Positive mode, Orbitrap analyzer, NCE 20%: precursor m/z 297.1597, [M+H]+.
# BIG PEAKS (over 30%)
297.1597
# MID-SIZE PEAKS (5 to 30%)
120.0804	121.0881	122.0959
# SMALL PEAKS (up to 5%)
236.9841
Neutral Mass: 296.1525
Precursor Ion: C18H21N2O2+
Fragments: 122.0959 C8H12N+, 121.0881 C8H11N+, 120.0804 C8H10N+
Formula: C18H20N2O2
Rdbe: 10
Groups: amide; methoxy; benzene ring; pyridine
Smiles: COc1ccc2c(c1)CCN2C(=O)C(C)(C)c1cccnc1
